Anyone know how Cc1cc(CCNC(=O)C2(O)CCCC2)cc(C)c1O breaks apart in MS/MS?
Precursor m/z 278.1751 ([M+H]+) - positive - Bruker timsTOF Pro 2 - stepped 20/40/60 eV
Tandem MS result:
77.0393 <6> / 79.0549 <5> / 91.0550 <17> / 93.0710 <4> / 95.0501 <6> / 103.0547 <4> / 105.0706 <17> / 115.0546 <5> / 116.0625 <8> / 119.0862 <3> / 121.1018 <13> / 129.0701 <2> / 131.0863 <7> / 134.0732 <4> / 147.0807 <4> / 149.0966 <100> / 166.1232 <9> / 192.1025 <32> / 260.1651 <15> / 278.1759 <6>
Ion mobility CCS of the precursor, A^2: 165.5
